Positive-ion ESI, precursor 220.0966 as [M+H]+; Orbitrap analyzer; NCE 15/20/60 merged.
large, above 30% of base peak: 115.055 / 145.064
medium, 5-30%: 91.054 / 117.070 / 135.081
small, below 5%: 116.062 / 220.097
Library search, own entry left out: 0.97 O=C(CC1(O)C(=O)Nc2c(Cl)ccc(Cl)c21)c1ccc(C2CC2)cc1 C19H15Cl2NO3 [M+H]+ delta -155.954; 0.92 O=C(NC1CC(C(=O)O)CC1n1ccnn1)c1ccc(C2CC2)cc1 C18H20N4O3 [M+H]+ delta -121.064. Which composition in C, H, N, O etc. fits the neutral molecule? C12H13NO3. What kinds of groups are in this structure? carboxylic acid; amide; benzene ring. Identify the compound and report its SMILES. C(=O)(O)CNC(=O)c1ccc2c(c1)CCC2.
